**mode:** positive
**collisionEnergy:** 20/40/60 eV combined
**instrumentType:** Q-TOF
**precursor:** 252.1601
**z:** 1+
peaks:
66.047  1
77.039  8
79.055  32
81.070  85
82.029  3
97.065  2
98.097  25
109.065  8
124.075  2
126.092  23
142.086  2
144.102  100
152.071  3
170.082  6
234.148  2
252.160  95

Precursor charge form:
[M+H]+
Molecular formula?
C14H21NO3
Connectivity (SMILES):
CC1CCC(C(=O)O)CN1C(=O)C1CC=CCC1
Library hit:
1-(cyclohex-3-ene-1-carbonyl)-6-methylpiperidine-3-carboxylic acid
